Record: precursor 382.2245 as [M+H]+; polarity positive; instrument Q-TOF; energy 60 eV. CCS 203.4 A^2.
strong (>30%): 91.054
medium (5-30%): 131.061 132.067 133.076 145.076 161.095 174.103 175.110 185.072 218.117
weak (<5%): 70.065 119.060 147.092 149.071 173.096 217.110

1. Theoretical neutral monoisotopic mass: 381.2165
2. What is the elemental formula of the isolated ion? C21H28N5O2+
3. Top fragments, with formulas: 185.072 C11H9N2O+; 174.103 C10H12N3+; 133.076 C8H9N2+; 131.061 C8H7N2+; 91.054 C7H7+
4. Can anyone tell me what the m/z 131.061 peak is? C8H7N2+
5. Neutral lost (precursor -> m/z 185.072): C10H19N3O
6. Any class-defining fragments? 91.054 = benzyl/tropylium
7. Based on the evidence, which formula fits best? C21H27N5O2
8. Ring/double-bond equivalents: 11
9. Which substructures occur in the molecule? amide, tertiary amine, aniline nitrogen, benzene ring, pyridine, piperazine
10. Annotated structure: CN(C)C(=O)CN1CCN(c2ccnc(C(=O)NCc3ccccc3)c2)CC1
